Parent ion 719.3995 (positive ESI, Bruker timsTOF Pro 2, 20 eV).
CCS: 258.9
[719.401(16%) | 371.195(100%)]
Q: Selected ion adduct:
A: [2M+Na]+
Q: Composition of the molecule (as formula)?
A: C19H28N2O4
Q: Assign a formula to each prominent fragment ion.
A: 371.195 C19H28N2NaO4+
